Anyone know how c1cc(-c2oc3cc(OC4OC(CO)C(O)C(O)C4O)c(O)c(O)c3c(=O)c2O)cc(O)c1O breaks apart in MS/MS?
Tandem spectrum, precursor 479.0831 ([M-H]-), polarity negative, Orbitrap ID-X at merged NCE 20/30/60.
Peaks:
abundant (over 30%): 317.029 [C15H9O8-],479.082 [C21H19O13-]
less abundant (5 to 30%): 110.000 [C5H2O3-],139.003,165.990,166.998,316.021 [C15H8O8-]
low abundance (up to 5%): 111.008 [C5H3O3-],137.995,178.998 [C8H3O5-],243.029,271.024 [C14H7O6-],287.019 [C14H7O7-]
